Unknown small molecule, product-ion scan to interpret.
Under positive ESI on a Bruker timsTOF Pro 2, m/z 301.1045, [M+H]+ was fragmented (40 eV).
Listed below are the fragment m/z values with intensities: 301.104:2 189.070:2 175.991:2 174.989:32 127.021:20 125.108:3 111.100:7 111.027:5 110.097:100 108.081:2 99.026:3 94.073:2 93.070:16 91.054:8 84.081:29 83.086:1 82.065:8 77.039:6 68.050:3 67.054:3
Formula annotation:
C13H20N2O2S2
Compound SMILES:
Cc1cc(S(=O)(=O)NC2CC3CCC(C2)N3)sc1C
Molecule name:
N-{8-azabicyclo[3.2.1]octan-3-yl}-4,5-dimethylthiophene-2-sulfonamide
